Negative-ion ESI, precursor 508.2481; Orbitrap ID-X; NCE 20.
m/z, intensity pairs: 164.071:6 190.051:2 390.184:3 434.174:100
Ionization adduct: [M-H]-
Formula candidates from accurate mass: C20H40ClN7O4S (+0.5 ppm), C25H39N3O6S (-1.1 ppm), C24H37FN5O4P (-2.6 ppm); 108 CHNOPSFCl formulas within 5 ppm
Top-ranked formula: C25H39N3O6S
Structural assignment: CSCCC(NC(=O)OC(C)(C)C)C(=O)NC(CC(C)C)C(=O)NC(Cc1ccccc1)C(=O)O
Assigned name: Boc-Met-Leu-Phe-OH
